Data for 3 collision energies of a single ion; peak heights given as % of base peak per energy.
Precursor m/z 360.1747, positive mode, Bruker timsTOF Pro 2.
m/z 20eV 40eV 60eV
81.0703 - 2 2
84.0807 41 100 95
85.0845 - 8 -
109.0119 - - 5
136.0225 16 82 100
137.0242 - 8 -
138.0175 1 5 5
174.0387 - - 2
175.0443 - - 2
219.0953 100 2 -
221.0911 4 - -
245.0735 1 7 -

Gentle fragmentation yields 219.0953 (C12H15N2S+) as the main ion, while stronger fragmentation makes 136.0225 (C7H6NS+) the main ion.
ADDUCT	[M+H]+
FRAGMENTS	219.0953 C12H15N2S+, 136.0225 C7H6NS+, 84.0807 C5H10N+
FORMULA	C19H25N3O2S
SMILES	O=C(NC1CCC(O)CC1)N1CCCCC1c1nc2ccccc2s1
